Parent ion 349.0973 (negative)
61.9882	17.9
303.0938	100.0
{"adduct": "[M+HCOO]-", "candidate_formulas": "C14H16N4O2S (-1.0 ppm), C12H10F2N8 (-1.8 ppm), C9H19F2N2O5P (-2.9 ppm), C9H16F4N4OS (+3.3 ppm), C7H19ClFN6O2P (+3.7 ppm); 26 CHNOPSFCl formulas within 5 ppm", "formula": "C14H16N4O2S", "smiles": "NC(=O)c1ccc(C(=O)N2CCC(c3ncc[nH]3)CC2)s1", "instrument": "Orbitrap ID-X", "collision_energy": "NCE 15%"}
